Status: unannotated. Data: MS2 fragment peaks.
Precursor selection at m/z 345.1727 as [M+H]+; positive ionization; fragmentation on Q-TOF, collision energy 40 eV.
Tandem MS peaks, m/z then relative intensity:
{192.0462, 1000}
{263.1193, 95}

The [M+H]+ assignment implies a neutral mass of 345.1727 - 1.0073 = 344.1654 Da.
Mass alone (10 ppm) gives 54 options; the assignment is C18H21FN4O2, error +1.7 ppm, RDBE 10.
So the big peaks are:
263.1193 C14H16FN2O2+, loss of C4H6N2
192.0462 C10H7FNO2+, loss of C8H15N3
Substructures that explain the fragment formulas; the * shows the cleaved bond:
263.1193 *CC(C)CNC(=O)c1cc2c(cc1F)NC(=O)CC2
192.0462 *C(=O)c1cc2c(cc1F)NC(=O)CC2
Matched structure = 7-fluoro-N-[2-methyl-3-(2-methyl-1H-imidazol-1-yl)propyl]-2-oxo-1,2,3,4-tetrahydroquinoline-6-carboxamide, C18H21FN4O2, Cc1nccn1CC(C)CNC(=O)c1cc2c(cc1F)NC(=O)CC2
